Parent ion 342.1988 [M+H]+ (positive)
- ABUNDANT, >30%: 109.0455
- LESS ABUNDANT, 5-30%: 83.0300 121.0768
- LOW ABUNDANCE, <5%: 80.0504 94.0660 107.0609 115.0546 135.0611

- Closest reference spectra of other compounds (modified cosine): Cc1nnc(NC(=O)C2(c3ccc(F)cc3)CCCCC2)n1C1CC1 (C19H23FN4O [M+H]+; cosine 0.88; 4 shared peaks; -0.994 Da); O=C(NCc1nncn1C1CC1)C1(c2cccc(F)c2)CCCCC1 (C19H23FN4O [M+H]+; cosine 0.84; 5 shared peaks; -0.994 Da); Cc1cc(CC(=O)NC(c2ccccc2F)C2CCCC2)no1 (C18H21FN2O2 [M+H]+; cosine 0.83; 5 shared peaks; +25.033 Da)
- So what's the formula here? C20H24FN3O
- Interpreted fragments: 109.0455 C7H6F+
- Can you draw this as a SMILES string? Cn1cc(C2CC2C(=O)NC(c2ccc(F)cc2)C2CCCC2)cn1
- Which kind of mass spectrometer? Bruker timsTOF Pro 2
- CE: 60 eV
- CCS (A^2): 188.8
